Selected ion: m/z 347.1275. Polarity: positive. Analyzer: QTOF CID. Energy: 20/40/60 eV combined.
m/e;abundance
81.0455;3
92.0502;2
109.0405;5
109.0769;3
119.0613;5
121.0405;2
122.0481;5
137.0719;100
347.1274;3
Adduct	[M+H]+
Candidate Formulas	C17H19ClN4O2 (+1.6 ppm), C16H20F2O6 (-7.4 ppm), C18H22N2OS2 (+8.3 ppm), C8H20F2N8OS2 (+9.4 ppm), C16H24FO3PS (+9.9 ppm); 90 CHNOPSFCl formulas within 10 ppm
Formula	C17H19ClN4O2
Fragments	119.0613 C7H7N2+, 109.0769 C6H9N2+, 109.0405 C5H5N2O+, 81.0455 C4H5N2+
Groups	amide; lactam; benzene ring; pyrazole; aryl chloride
Smiles	CC(C)c1[nH]ncc1C(=O)NC1CCN(c2cccc(Cl)c2)C1=O
